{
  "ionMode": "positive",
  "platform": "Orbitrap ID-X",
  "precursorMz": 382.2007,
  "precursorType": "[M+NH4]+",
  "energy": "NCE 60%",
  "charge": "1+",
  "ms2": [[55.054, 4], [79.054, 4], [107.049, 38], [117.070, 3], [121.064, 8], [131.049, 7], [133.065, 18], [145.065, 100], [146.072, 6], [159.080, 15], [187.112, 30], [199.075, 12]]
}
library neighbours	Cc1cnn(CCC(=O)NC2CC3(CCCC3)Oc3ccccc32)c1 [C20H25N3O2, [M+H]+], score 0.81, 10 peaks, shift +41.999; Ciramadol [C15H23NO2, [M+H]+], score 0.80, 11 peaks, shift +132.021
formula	C23H24O4
precursor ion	C23H28NO4+
fragments	187.112 C13H15O+; 159.080 C11H11O+; 145.065 C10H9O+; 133.065 C9H9O+; 107.049 C7H7O+
class	Benzene and substituted derivatives / Diphenylmethanes
smiles	CC(=O)Oc1ccc(C(=C2CCCCC2)c2ccc(OC(C)=O)cc2)cc1
name	cyclofenil
